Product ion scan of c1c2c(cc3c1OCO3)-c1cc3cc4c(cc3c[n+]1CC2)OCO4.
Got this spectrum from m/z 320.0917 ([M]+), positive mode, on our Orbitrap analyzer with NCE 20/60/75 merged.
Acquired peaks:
204.081: 12;
205.088: 2;
219.068: 2;
232.075: 2;
233.084: 3;
234.091: 3;
247.063: 6;
248.070: 3;
261.078: 6;
262.086: 17;
263.094: 2;
264.102: 2;
276.066: 8;
277.073: 11;
290.081: 9;
292.097: 9;
305.068: 15;
320.091: 100
